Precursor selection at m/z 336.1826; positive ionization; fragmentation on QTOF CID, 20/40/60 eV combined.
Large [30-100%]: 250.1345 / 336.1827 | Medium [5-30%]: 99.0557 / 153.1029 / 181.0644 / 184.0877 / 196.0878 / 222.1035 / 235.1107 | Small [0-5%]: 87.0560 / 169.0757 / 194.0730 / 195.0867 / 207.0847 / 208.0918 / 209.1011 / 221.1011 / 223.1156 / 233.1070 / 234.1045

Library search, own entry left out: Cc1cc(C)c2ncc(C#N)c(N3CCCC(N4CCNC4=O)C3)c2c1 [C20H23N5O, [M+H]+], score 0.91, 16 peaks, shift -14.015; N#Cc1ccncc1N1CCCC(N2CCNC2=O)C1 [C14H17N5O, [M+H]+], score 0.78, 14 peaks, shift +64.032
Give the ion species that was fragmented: [M+H]+
Molecule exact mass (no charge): 335.1746
Formulas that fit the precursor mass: C16H30FNOS2 (+0.1 ppm), C19H21N5O (+2.1 ppm), C11H22F5N5O (+2.6 ppm), C10H24F3N5O4 (-8.1 ppm); 26 CHNOPSFCl formulas within 10 ppm
Write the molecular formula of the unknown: C19H21N5O
Name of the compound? 8-methyl-4-[3-(2-oxoimidazolidin-1-yl)piperidin-1-yl]quinoline-3-carbonitrile
Putative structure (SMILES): Cc1cccc2c(N3CCCC(N4CCNC4=O)C3)c(C#N)cnc12
